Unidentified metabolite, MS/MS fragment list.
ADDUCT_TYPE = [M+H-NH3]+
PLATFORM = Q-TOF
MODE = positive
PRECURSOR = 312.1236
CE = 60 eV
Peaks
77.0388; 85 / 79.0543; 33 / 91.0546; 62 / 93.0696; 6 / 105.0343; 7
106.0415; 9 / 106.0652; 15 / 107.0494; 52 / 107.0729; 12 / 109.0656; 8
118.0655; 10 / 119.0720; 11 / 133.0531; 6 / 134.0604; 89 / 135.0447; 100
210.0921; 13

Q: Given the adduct [M+H-NH3]+, what is the neutral mass? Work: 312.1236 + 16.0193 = 328.1429 Da.
50 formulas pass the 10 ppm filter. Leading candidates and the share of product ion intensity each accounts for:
C18H20N2O4 +1.7 ppm, 98%
C13H21ClN6O2 +4.3 ppm, 98%
C12H21N6O3P +4.9 ppm, 98%
C11H17FN8O3 +6.4 ppm, 98%
Tied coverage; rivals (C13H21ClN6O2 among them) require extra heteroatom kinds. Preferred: C18H20N2O4, +1.7 ppm, RDBE 10.
Product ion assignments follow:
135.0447 C8H7O2+, loss of C10H11NO2
134.0604 C8H8NO+, loss of C10H10O3
107.0494 C7H7O+, loss of C11H11NO3
91.0546 C7H7+, loss of C11H11NO4
77.0388 C6H5+, loss of C12H13NO4; phenyl
Substructure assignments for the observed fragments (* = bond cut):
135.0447 *Oc1cc(C)ccc1C(*)=O
134.0604 *c1cc(C)ccc1C(N)=O
In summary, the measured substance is COc1ccc(C)cc1NC(=O)COc1cc(C)ccc1C(N)=O, of composition C18H20N2O4.
